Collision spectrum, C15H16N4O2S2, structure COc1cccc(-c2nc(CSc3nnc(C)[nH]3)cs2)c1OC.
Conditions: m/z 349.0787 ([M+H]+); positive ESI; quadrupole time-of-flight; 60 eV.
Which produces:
70.9958 ... 29, 103.0422 ... 8, 104.0502 ... 32, 120.0447 ... 14, 121.0528 ... 19, 122.0373 ... 18, 130.0659 ... 8, 131.0370 ... 19, 132.0452 ... 14, 137.0605 ... 100 C8H9O2+, 147.0303 ... 8, 148.0400 ... 17, 149.0478 ... 81, 161.0292 ... 10 C9H7NS+, 164.0716 ... 37, 190.0325 ... 9 C10H8NOS+, 202.0334 ... 11 C11H8NOS+, 219.0349 ... 11
